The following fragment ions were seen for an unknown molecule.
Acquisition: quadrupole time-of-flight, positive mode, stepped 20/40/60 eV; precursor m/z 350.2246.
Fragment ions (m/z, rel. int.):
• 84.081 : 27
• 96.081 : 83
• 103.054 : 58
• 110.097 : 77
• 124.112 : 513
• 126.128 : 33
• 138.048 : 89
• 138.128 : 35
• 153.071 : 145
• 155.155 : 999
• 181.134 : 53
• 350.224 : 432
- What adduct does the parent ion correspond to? [M+H]+
- What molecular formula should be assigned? C19H28FN3O2
- Putative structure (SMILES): COc1ccc(F)cc1C(C)NC(=O)N1CCCC1C1CCCN1C
